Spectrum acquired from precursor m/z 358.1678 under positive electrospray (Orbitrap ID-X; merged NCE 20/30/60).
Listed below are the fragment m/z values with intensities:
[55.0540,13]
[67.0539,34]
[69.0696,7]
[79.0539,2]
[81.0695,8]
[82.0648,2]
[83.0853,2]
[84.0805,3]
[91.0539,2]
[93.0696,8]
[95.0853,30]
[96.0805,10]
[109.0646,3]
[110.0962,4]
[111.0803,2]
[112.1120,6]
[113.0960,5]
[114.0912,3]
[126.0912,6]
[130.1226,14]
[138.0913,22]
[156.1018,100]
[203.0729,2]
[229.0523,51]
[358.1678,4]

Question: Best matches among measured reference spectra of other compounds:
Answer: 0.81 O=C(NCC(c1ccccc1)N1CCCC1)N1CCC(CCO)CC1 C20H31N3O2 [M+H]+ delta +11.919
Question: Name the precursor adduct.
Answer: [M+H]+
Question: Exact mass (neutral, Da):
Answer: 357.1601
Question: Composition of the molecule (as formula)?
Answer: C18H20FN5O2
Question: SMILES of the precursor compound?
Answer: N#Cc1c(F)cccc1-n1ccc(NC(=O)N2CCC(CCO)CC2)n1
